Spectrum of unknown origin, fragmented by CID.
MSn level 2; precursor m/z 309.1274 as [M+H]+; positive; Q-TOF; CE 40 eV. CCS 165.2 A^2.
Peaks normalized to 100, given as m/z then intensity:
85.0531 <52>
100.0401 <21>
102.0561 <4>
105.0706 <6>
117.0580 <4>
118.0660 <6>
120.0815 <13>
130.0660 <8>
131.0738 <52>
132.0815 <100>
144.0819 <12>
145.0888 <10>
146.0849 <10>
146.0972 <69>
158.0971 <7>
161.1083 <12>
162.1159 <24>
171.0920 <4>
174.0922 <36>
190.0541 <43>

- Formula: C15H20N2O3S
- SMILES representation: CN1CCN(C(=O)CS(=O)(=O)C2CC2)Cc2ccccc21
